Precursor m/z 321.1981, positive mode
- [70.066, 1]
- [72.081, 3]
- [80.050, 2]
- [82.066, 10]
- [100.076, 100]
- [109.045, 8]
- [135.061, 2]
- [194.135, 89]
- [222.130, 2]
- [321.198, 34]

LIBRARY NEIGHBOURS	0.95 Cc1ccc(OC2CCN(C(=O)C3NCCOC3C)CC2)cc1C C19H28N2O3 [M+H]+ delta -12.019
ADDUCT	[M+H]+
CANDIDATE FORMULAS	C18H25FN2O2 (+2.6 ppm), C11H22F2N8O (+7.4 ppm), C15H26F6 (-9.5 ppm); 19 CHNOPSFCl formulas within 10 ppm
FORMULA	C18H25FN2O2
PRECURSOR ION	C18H26FN2O2+
FRAGMENTS	194.135 C12H17FN+; 109.045 C7H6F+; 100.076 C5H10NO+; 82.066 C5H8N+; 72.081 C4H10N+
DIAGNOSTIC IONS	109.045 = fluorobenzyl
SMILES	CC1OCCNC1C(=O)N1CCC(Cc2ccccc2F)CC1
NAME	(2R,3S)-3-{4-[(2-fluorophenyl)methyl]piperidine-1-carbonyl}-2-methylmorpholine
INSTRUMENT	Bruker timsTOF Pro 2
COLLISION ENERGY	20/40/60 eV combined
CCS	178.9
